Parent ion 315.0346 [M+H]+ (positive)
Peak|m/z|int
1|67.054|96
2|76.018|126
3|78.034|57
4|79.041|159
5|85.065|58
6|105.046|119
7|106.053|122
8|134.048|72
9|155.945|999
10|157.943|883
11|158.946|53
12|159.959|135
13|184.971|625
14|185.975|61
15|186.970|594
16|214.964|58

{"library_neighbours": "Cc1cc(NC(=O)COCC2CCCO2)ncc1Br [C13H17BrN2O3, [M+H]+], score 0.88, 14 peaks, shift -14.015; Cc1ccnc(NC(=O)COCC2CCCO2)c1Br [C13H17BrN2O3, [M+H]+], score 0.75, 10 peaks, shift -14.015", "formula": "C12H15BrN2O3", "groups": "amide, pyridine, aryl bromide", "smiles": "O=C(COCC1CCCO1)Nc1ccc(Br)cn1", "instrument": "Bruker timsTOF Pro 2", "collision_energy": "60 eV", "ccs": "158.8"}
